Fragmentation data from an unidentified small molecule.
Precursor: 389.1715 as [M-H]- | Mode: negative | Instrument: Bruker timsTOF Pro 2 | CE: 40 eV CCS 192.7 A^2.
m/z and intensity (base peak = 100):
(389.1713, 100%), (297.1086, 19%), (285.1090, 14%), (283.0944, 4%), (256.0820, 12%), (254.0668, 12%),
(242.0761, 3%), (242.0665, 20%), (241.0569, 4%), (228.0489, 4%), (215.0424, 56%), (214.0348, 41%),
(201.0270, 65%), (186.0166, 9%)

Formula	C19H21F3N6
Smiles	FC(F)(F)c1nc(NCC2CCN(CCc3ccccc3)C2)c2nc[nH]c2n1
Name	N-{[1-(2-phenylethyl)pyrrolidin-3-yl]methyl}-2-(trifluoromethyl)-9H-purin-6-amine
